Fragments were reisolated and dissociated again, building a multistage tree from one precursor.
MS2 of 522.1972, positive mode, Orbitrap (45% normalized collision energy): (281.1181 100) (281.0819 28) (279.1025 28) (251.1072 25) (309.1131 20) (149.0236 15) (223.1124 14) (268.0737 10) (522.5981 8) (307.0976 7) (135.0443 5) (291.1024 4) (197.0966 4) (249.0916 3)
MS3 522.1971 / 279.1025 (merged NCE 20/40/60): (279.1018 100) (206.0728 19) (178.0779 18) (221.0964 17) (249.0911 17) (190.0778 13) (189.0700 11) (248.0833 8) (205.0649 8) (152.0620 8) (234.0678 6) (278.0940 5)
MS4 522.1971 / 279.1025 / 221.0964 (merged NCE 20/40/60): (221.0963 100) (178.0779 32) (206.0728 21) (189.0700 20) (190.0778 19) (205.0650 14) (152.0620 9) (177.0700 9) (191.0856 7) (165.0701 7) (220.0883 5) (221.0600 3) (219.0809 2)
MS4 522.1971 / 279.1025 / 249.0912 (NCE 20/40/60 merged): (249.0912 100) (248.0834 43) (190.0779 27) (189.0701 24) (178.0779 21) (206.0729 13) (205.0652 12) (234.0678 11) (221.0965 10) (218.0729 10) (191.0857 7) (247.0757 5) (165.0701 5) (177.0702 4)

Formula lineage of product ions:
C25H32NO11+, minus C7H17NO8 gives C18H15O3+, minus C2H2O2 gives C16H13O+
C25H32NO11+, minus C7H17NO8 gives C18H15O3+, minus CH2O gives C17H13O2+
- Ionization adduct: [M+NH4]+
- Which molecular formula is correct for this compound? C25H28O11
- Predicted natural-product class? Shikimates and Phenylpropanoids > Lignans
- Deduced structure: COc1cc(C(O)CCOC2OC(CO)C(O)C(O)C2O)cc2cc(-c3ccc4c(c3)OCO4)oc12
- Organism(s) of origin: Styrax obassis
